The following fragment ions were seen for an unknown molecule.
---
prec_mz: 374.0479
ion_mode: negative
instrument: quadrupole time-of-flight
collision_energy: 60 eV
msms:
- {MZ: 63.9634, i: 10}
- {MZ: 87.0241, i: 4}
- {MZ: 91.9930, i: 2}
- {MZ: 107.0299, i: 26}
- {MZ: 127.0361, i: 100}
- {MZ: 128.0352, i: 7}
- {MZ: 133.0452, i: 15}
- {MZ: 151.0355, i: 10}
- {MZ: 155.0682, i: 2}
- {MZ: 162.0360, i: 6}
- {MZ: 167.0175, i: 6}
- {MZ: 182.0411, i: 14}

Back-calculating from [M-H]-, 374.0479 + 1.0073 yields a neutral mass of 375.0552 Da.
A 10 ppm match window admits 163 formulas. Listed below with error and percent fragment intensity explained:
C16H13F4NO3S -0.1 ppm, 100%
C14H10FN7O3S +0.5 ppm, 100%
C15H14N5O3PS -0.9 ppm, 100%
C16H14ClN5O2S -1.3 ppm, 100%
C11H11F2N7O4S -2.5 ppm, 100%
C14H10FN7O3S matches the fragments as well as C16H13F4NO3S; still, the formula is C16H13F4NO3S (-0.1 ppm, RDBE 9).
Here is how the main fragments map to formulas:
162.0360 C9H5FNO-, loss of C7H7F3O2S
127.0361 C7H5F2-, loss of C9H7F2NO3S
107.0299 C7H4F-, loss of C9H8F3NO3S
87.0241 C7H3-, loss of C9H9F4NO3S
63.9634 O2S-, loss of C16H12F4NO
Annotation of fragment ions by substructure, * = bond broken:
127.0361 *Cc1ccc(F)c(F)c1
The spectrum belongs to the C16H13F4NO3S compound CC(C(=O)Nc1cc(F)ccc1F)S(=O)(=O)Cc1ccc(F)c(F)c1.
